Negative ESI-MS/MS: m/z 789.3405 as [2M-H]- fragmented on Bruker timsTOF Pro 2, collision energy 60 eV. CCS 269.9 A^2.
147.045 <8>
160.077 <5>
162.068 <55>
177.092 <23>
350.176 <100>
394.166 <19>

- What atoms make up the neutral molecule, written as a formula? C23H25NO5
- Determine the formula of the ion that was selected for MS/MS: C46H49N2O10-
- Connectivity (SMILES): c1(OC)cc2c(cc1OC)C(CC(=O)O)N(C(=O)c1ccc3c(c1)CCC3)CC2
- Common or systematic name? 2-[2-(2,3-dihydro-1H-indene-5-carbonyl)-6,7-dimethoxy-1,2,3,4-tetrahydroisoquinolin-1-yl]acetic acid
